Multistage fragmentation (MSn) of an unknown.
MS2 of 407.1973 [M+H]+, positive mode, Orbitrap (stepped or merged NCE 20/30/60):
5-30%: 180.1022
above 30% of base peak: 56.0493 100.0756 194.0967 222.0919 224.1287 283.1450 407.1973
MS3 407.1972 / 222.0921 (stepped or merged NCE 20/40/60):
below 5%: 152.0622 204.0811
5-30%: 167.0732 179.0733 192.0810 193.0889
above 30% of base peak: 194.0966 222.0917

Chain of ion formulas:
C24H27N2O4+, minus C9H15NO3 gives C15H12NO+
{"formula": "C24H26N2O4", "class": "Indoles and derivatives / Carbazoles", "smiles": "COc1ccccc1OCCNCC(O)COc1cccc2[nH]c3ccccc3c12", "name": "carvedilol"}
